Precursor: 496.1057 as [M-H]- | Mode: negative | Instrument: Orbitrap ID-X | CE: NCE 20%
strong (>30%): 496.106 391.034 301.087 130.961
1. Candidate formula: C22H23N7OS3
2. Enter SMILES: CCn1c(SCC(=O)Nc2nnc(SCc3cccc(C)c3)s2)nnc1-c1ccc(N)cc1
